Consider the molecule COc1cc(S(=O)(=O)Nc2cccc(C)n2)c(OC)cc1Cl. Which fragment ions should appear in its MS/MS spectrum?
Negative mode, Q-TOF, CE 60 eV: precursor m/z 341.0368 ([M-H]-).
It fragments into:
91.0296 <7> | 106.0535 <4> | 107.0618 <100> | 108.0567 <3> | 117.0208 <4> | 125.9870 <8> | 142.0275 <3> | 142.0310 <3> | 154.0509 <5> | 154.9881 <4> | 155.9830 <4> | 155.9904 <8> | 178.9859 <4> | 178.9885 <9> | 178.9911 <8> | 183.0577 <4> | 207.0029 <3> | 230.0240 <3>
Collision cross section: 173.2
